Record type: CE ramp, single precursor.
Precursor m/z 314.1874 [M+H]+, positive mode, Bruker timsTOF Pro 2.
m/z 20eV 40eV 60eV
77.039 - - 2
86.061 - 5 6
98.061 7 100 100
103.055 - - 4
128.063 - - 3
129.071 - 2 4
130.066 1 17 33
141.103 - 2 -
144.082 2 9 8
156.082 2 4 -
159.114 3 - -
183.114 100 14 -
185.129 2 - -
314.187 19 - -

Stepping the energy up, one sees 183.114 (C9H15N2O2+) lose its lead to 98.061 (C5H8NO+).
FORMULA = C18H23N3O2
SMILES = c1(CC2COCCN2CC(=O)N2CCC2)c[nH]c2ccccc12
